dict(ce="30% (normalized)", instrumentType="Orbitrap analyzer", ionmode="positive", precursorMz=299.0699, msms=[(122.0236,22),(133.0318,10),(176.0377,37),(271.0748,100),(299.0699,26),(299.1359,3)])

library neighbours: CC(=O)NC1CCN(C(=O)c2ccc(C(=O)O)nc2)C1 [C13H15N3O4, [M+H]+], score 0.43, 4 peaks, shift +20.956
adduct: [M+H]+
formula: C12H14N2O5S
fragments: 271.0748 C11H15N2O4S+, 176.0377 C6H10NO3S+, 133.0318 C5H9O2S+, 122.0236 C6H4NO2+
neutral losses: CO (carbon monoxide) to 271.0748
groups: carboxylic acid; amide; sulfone; pyridine
smiles: O=C(NC1CCCS(=O)(=O)C1)c1ccc(C(=O)O)nc1
name: 5-[(1,1-dioxo-1lambda6-thian-3-yl)carbamoyl]pyridine-2-carboxylic acid
